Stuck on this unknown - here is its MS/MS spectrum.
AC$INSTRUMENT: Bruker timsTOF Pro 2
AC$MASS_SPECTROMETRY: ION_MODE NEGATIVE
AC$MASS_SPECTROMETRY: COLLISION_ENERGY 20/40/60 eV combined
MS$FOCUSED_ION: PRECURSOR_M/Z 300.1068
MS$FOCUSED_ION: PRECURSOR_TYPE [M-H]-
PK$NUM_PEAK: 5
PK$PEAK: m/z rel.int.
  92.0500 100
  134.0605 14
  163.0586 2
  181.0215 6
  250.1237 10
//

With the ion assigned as [M-H]-, the free molecule has mass 300.1068 + 1.0073 = 301.1141.
37 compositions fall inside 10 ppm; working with C17H19NO2S (+1.4 ppm; RDBE 9).
Diagnostic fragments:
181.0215 C8H7NO2S-, loss of C9H11
134.0605 C8H8NO-, loss of C9H10OS
92.0500 C6H6N-, loss of C11H12O2S
Substructures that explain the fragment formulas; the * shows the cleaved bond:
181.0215 *S(=O)CC(=O)Nc1ccccc1
134.0605 *CC(=O)Nc1ccccc1
92.0500 *Nc1ccccc1
Here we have 2-[(2,5-dimethylphenyl)methanesulfinyl]-N-phenylacetamide, C17H19NO2S, whose SMILES is Cc1ccc(C)c(CS(=O)CC(=O)Nc2ccccc2)c1.
